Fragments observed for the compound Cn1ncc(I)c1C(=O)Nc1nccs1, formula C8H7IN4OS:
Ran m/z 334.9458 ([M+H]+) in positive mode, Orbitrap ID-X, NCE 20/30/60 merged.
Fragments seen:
234.9363:100[C5H4IN2O+] 126.9958:66[C4H3N2OS+] 334.9457:64[C8H8IN4OS+] 80.0367:31[C4H4N2+] 208.9571:13[C4H6IN2+] 109.0394:6[C5H5N2O+] 179.9304:6 316.9353:6[C8H6IN4S+] 165.9148:5 82.0523:5[C4H6N2+] 108.0316:5[C5H4N2O+] 53.0259:4 208.0414:4[C8H8N4OS+] 175.0613:3 58.9948:2
